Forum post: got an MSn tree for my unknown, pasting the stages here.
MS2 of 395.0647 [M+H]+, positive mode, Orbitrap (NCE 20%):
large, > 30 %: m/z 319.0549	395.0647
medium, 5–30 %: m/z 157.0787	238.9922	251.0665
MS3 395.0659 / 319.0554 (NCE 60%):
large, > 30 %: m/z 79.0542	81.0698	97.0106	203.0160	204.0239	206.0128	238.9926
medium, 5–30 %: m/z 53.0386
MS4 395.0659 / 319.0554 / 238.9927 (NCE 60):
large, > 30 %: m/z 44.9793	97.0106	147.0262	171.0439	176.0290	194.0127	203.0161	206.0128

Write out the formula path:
C18H20ClN2O2S2+, minus CH4N2S gives C17H16ClO2S+, minus C6H8 gives C11H8ClO2S+
Which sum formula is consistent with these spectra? C18H19ClN2O2S2
Best-matching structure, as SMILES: CC1(C)CC2(CC(c3cccs3)c3cc(Cl)c(O)cc3O2)NC(=S)N1
